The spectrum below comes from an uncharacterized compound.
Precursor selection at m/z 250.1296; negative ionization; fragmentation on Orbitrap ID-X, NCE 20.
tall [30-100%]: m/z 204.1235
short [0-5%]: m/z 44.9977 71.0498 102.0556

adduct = [M+HCOO]-
precursor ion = C10H20NO6-
formula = C9H19NO4
class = Fatty amides
smiles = CC(C)(CO)C(O)C(=O)NCCCO
